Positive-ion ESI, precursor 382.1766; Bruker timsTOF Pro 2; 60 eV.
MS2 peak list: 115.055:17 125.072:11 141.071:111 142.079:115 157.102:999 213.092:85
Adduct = [M+H]+
Neutral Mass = 381.1689
Formula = C21H23N3O4
Groups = amide; imide; urea; benzene ring; piperidine; furan
Smiles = CC(C)c1cccc(-c2ccc(C(=O)N3CCCC4(C3)NC(=O)NC4=O)o2)c1
